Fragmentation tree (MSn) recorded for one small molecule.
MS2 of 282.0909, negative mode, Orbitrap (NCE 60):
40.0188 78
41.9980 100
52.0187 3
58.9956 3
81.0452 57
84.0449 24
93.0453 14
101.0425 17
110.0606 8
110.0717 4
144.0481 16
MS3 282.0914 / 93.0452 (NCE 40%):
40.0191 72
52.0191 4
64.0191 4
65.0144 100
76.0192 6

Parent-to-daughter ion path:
C12H16N3O3S-, minus C7H11NO3S gives C5H5N2-
1. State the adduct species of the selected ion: [M-H]-
2. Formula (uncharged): C12H17N3O3S
3. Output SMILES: C(Cc1cc(C(=O)O)n[nH]1)NC(=O)C1CCSCC1
